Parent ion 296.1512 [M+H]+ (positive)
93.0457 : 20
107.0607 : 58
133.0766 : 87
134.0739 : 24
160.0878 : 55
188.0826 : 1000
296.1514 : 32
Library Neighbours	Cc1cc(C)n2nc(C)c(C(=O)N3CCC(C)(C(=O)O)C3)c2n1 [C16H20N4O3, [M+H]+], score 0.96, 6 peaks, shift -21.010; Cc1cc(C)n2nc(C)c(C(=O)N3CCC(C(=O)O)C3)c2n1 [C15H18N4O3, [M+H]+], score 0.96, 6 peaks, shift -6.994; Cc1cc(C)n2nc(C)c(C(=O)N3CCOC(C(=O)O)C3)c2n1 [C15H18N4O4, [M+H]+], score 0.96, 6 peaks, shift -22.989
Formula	C16H17N5O
Fragments	188.0826 C10H10N3O+; 160.0878 C9H10N3+; 107.0607 C6H7N2+
Smiles	Cc1ccc(NC(=O)c2c(C)nn3c(C)cc(C)nc23)nc1
Name	2,5,7-trimethyl-N-(5-methylpyridin-2-yl)pyrazolo[1,5-a]pyrimidine-3-carboxamide
Instrument	Bruker timsTOF Pro 2
Collision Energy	20/40/60 eV combined
Ccs	168.0
